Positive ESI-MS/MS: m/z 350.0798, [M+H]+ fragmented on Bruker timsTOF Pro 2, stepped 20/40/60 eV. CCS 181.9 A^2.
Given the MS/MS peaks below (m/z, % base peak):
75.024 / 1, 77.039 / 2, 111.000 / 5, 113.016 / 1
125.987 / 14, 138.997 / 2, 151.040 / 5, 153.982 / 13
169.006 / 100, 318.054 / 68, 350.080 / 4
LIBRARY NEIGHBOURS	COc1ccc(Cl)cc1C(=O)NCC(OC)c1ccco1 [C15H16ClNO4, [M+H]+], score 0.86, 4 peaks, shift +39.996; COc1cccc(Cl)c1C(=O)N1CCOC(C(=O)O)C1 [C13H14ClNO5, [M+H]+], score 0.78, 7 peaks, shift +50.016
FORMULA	C17H16ClNO5
FRAGMENTS	318.054 C16H13ClNO4+, 169.006 C8H6ClO2+, 153.982 C7H3ClO2+, 151.040 C8H7O3+, 125.987 C6H3ClO+, 111.000 C6H4Cl+
DIAGNOSTIC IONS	77.039 = phenyl
SMILES	c1ccc(OC)c(C(=O)Nc2ccc(C(=O)OC)c(OC)c2)c1Cl
